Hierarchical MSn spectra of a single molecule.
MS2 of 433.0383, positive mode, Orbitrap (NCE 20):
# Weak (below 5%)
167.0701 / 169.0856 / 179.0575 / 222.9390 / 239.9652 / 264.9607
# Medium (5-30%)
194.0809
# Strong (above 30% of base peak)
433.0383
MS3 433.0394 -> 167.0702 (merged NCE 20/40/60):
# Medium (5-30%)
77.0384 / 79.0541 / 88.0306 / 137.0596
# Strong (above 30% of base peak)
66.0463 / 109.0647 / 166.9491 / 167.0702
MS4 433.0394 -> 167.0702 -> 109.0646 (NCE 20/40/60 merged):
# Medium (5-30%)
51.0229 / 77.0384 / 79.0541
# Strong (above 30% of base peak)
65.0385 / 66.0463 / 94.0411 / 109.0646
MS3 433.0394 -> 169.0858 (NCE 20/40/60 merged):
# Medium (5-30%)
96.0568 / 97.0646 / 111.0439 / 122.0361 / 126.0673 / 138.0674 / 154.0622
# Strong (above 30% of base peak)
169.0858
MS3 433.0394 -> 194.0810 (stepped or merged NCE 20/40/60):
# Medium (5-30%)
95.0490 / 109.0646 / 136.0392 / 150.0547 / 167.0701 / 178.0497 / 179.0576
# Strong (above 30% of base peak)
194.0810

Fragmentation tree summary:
C19H18BrN2O5+ -(C10H7BrN2O2)-> C9H11O3+ -(C2H2O2)-> C7H9O+
C19H18BrN2O5+ -(C10H5BrN2O2)-> C9H13O3+
C19H18BrN2O5+ -(C9H6BrNO2)-> C10H12NO3+
{"adduct": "[M+H]+", "formula": "C19H17BrN2O5", "smiles": "c1cc(Br)cc2cc(C(=O)NN=Cc3c(OC)cc(OC)cc3OC)oc12"}
